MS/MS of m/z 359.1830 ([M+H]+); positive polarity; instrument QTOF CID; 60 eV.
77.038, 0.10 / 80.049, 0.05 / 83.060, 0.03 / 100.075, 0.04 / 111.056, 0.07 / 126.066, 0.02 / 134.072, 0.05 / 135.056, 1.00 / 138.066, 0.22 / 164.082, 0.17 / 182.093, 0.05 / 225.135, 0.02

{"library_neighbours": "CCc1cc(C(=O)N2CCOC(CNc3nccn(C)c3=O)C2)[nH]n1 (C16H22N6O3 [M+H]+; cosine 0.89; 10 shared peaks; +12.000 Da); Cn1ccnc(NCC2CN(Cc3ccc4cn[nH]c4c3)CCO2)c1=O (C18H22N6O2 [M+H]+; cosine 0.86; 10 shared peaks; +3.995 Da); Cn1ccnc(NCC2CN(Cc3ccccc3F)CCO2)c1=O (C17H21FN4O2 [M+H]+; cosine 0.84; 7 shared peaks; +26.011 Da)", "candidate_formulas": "C17H22N6O3 (+1.1 ppm), C16H32ClFO3S (+3.5 ppm), C15H32FO4PS (+4.0 ppm), C17H27FN2O3S (+8.6 ppm); 65 CHNOPSFCl formulas within 10 ppm", "formula": "C17H22N6O3", "fragments": "182.093 C8H12N3O2+, 164.082 C8H10N3O+, 138.066 C6H8N3O+, 135.056 C7H7N2O+, 111.056 C5H7N2O+", "smiles": "O=C(c1n[nH]c2c1CCC2)N1CCOC(CNc2nccn(C)c2=O)C1"}
